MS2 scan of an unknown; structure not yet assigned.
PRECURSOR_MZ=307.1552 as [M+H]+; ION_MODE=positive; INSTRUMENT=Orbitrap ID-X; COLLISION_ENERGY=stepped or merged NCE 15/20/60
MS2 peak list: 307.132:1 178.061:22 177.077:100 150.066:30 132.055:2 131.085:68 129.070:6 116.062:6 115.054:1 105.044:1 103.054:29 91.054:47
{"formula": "C18H18N4O", "smiles": "Cn1cnc2c(C(=O)NC3(c4ccccc4)CCC3)ccnc21"}
